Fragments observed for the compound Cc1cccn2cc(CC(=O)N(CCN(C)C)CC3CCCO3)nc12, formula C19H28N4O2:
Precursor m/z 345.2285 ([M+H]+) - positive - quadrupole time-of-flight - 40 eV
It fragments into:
72.081   6
128.107   6
145.077   18
173.072   100
216.113   6
300.170   9
CCS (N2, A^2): 179.9
